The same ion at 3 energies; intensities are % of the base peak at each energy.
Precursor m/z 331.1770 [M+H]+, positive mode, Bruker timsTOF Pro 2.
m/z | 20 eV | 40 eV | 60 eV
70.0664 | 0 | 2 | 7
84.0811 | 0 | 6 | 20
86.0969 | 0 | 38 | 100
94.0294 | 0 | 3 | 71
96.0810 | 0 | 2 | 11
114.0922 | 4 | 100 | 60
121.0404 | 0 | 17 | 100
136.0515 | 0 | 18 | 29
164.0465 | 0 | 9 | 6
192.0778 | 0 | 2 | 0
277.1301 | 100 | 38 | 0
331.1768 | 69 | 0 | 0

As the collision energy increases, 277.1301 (C13H17N4O3+) gives way to 86.0969 (C5H12N+) as the dominant ion.
{"formula": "C17H22N4O3", "smiles": "CC1CN(C)CC(c2nc(-c3cc(OC4CCC4)ccn3)no2)O1"}
